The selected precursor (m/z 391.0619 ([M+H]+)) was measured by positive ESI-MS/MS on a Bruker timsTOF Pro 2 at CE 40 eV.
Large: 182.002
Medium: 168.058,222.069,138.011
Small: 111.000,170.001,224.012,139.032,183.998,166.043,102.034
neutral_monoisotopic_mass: 390.0538. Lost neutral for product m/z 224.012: C9H10ClN. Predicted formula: C19H16Cl2N2O3. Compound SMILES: O=C(CCn1c(=O)oc2cc(Cl)ccc21)N1CCc2cc(Cl)ccc2C1.
